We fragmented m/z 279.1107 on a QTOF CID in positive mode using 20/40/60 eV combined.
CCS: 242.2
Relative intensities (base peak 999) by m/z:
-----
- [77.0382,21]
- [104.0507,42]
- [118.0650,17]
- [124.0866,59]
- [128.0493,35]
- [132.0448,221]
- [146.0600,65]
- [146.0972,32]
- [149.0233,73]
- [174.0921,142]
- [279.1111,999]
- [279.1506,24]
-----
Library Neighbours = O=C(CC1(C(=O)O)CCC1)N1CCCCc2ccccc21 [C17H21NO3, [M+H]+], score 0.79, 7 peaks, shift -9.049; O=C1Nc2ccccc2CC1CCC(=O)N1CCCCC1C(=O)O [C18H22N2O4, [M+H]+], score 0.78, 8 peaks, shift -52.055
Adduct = [M+Na]+
Candidate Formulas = C15H16N2O2 (+1.2 ppm), C7H20N4O4S (+3.7 ppm), C10H16F4N2O (+6.3 ppm), C7H21ClN6S (-8.6 ppm), C8H21FN4S2 (+9.0 ppm); 19 CHNOPSFCl formulas within 10 ppm
Formula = C15H16N2O2
Fragments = 174.0921 C11H12NO+; 149.0233 C9H4NNa+; 132.0448 C8H6NO+
Diagnostic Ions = 77.0382 = phenyl
Smiles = Cc1cc(C(=O)N2c3ccccc3CCC2C)no1
